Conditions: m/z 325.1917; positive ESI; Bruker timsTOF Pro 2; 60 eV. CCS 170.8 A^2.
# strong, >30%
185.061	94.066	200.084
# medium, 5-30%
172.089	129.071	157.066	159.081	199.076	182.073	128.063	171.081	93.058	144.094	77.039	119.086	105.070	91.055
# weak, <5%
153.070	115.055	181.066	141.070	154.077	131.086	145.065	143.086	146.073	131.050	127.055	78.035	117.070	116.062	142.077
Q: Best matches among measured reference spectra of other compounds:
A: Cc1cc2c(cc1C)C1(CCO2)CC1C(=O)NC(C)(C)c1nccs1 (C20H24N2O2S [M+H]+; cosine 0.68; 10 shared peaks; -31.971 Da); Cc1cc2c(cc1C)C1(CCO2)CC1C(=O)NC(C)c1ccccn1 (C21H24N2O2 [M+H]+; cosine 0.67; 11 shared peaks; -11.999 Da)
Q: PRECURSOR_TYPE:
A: [M+H]+
Q: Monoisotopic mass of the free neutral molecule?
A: 324.1838
Q: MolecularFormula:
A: C20H24N2O2
Q: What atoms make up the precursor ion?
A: C20H25N2O2+
Q: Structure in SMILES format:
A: Cc1cc2c(cc1C)C1(CCO2)CC1C(=O)NCCc1ccc[nH]1
